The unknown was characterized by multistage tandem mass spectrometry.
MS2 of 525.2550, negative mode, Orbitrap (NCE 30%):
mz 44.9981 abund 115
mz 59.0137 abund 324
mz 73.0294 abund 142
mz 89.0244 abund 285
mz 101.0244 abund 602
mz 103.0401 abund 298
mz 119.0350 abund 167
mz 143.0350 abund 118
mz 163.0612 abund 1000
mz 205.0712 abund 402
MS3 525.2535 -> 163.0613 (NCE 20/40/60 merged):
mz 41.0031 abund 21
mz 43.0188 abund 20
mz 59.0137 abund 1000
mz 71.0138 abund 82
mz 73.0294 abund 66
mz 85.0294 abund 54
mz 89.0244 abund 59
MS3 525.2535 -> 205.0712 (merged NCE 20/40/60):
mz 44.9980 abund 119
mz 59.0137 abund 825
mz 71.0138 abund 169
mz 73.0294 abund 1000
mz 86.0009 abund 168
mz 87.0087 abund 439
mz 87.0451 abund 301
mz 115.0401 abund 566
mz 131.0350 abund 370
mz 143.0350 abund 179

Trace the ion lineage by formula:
C23H41O13- -(C17H30O8)-> C6H11O5-
C23H41O13- -(C15H28O7)-> C8H13O6-
Question: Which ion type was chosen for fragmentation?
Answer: [M+HCOO]-
Question: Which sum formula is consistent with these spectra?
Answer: C22H40O11
Question: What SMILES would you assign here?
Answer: CC(=CCCC(C)(C)O)CCOC1OC(COC2OC(C)C(O)C(O)C2O)C(O)C(O)C1O
